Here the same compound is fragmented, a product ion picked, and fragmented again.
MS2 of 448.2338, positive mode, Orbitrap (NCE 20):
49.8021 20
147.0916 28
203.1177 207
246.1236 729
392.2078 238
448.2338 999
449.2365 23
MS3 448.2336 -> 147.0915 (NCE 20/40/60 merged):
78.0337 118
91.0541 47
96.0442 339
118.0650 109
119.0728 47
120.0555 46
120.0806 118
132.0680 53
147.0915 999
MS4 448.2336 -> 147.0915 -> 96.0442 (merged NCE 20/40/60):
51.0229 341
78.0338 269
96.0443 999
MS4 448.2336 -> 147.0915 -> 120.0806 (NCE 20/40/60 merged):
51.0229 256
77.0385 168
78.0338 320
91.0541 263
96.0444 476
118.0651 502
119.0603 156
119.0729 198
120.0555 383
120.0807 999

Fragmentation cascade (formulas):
C25H30N5O3+ -(C16H19N3O3)-> C9H11N2+ -(CHN)-> C8H10N+
ADDUCT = [M+H]+
FORMULA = C25H29N5O3
SMILES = CCC(=O)N1CCc2cc(N3CC(C(=O)N4CCN(c5ccccn5)CC4)CC3=O)ccc21
NAME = 1-(1-PROPANOYL-2,3-DIHYDRO-1H-INDOL-5-YL)-4-[4-(PYRIDIN-2-YL)PIPERAZINE-1-CARBONYL]PYRROLIDIN-2-ONE
